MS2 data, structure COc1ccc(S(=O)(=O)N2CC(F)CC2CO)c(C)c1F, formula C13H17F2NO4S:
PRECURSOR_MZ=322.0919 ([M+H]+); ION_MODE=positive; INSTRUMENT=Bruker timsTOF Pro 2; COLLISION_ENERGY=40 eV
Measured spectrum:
- LARGE [30-100%]: 139.056,102.072 [C5H9FN+]
- MEDIUM [5-30%]: 109.045 [C7H6F+],155.051,82.065 [C5H8N+],124.032 [C7H5FO+],91.055 [C7H7+],96.037 [C6H5F+],105.034
- SMALL [0-5%]: 167.062,77.039 [C6H5+],83.029 [C5H4F+],203.017 [C8H8FO3S+],80.050,141.071 [C8H10FO+],95.029 [C6H4F+]
